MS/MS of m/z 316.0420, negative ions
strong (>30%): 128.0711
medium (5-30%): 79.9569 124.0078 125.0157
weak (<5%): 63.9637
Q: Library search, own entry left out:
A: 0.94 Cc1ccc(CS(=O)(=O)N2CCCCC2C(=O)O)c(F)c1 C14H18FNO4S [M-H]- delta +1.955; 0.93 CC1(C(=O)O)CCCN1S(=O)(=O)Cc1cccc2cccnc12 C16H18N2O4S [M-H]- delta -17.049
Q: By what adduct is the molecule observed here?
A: [M-H]-
Q: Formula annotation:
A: C13H16ClNO4S
Q: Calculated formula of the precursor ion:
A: C13H15ClNO4S-
Q: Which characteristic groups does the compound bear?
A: carboxylic acid; sulfonamide; benzene ring; piperidine; aryl chloride
Q: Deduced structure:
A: O=C(O)C1CCCCN1S(=O)(=O)Cc1ccccc1Cl
Q: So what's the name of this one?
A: (2R)-1-[(2-chlorophenyl)methanesulfonyl]piperidine-2-carboxylic acid
Q: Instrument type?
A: Bruker timsTOF Pro 2
Q: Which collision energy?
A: 60 eV
Q: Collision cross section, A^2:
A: 166.5
